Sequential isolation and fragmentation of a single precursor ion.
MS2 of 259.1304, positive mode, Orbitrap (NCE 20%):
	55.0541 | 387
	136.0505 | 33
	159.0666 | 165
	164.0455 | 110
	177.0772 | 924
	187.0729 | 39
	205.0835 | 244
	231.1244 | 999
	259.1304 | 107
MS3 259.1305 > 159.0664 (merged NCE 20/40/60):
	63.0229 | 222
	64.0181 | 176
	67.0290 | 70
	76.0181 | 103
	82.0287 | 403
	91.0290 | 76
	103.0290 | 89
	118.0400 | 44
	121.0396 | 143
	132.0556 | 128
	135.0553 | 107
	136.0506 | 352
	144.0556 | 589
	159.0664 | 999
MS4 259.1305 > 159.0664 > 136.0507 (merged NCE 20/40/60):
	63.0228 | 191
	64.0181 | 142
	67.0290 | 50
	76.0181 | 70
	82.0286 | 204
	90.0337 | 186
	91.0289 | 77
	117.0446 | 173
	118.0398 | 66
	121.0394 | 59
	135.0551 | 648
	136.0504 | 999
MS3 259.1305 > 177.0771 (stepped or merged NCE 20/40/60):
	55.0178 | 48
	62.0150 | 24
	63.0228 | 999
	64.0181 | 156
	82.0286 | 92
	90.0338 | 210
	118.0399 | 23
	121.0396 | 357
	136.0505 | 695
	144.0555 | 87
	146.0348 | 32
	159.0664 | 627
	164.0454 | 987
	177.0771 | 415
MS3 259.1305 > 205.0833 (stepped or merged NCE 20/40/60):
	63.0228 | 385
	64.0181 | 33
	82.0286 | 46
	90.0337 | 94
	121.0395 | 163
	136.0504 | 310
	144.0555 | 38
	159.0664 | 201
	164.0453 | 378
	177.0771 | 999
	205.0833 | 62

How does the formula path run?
C12H15N6O+ -(C4H6)-> C8H9N6O+
ADDUCT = [M+H]+
FORMULA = C12H14N6O
SMILES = c1(C(=O)N(C)C2CCC2)ccc(-c2nn[nH]n2)cn1
